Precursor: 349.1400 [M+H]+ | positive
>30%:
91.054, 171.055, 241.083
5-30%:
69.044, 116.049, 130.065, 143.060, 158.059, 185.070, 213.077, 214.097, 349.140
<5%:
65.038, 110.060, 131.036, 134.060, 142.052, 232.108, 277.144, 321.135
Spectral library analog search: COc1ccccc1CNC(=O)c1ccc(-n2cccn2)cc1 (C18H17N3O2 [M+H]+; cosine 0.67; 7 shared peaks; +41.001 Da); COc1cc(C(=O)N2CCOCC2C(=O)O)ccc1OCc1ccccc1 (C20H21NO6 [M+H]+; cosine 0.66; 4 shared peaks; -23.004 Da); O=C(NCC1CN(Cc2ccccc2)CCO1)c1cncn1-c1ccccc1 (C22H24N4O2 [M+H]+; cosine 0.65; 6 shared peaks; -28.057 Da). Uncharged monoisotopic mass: 348.1335. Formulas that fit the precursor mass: C12H23F3N2O4S (-1.0 ppm), C13H16F4N6O (+1.6 ppm), C18H16N6O2 (-2.2 ppm); 44 CHNOPSFCl formulas within 5 ppm. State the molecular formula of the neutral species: C18H16N6O2. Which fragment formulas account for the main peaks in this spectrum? 241.083 C11H9N6O+, 185.070 C11H9N2O+, 171.055 C10H7N2O+, 158.059 C10H8NO+, 143.060 C9H7N2+, 142.052 C9H6N2+, 130.065 C9H8N+, 91.054 C7H7+. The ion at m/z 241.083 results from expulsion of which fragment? C7H8O. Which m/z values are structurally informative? 91.054 = benzyl/tropylium. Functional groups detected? ester; benzene ring; pyridine. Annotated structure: CC1=C(C(=O)OCc2ccccc2)C(c2ccccn2)n2nnnc2N1. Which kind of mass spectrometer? Orbitrap ID-X. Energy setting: merged NCE 15/20/60.
